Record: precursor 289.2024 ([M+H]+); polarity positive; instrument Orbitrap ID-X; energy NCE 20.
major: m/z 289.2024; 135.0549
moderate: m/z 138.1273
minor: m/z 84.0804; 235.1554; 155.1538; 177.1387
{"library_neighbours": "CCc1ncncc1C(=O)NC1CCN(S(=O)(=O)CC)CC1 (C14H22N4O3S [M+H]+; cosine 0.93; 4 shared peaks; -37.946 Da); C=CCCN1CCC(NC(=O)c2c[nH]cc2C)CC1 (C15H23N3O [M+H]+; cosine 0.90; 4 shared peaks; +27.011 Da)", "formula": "C16H24N4O", "fragments": "138.1273 C9H16N+, 135.0549 C7H7N2O+", "diagnostic_ions": "84.0804 = tetrahydropyridinium (piperidine type)", "smiles": "O=C(CCc1cnccn1)NC1CCN(CC2CC2)CC1"}
